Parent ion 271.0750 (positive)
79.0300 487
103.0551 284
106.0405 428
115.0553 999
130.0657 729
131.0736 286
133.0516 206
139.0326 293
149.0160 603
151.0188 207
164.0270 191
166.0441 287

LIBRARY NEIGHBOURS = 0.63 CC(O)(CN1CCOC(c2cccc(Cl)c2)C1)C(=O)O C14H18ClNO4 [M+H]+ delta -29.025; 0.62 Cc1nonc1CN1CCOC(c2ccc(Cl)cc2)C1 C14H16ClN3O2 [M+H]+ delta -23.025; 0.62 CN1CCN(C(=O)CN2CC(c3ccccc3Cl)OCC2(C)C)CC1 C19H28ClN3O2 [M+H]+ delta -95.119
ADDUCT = [M+H]+
CANDIDATE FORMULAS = C14H11ClN4 (+1.8 ppm), C12H7FN6O (+4.4 ppm), C10H19ClO4S (-5.7 ppm), C12H15FN2S2 (+6.1 ppm); 40 CHNOPSFCl formulas within 10 ppm
FORMULA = C14H11ClN4
SMILES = N#Cc1nccnc1N1CCc2cc(Cl)ccc2C1
INSTRUMENT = Bruker timsTOF Pro 2
COLLISION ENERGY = 60 eV
CCS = 166.4
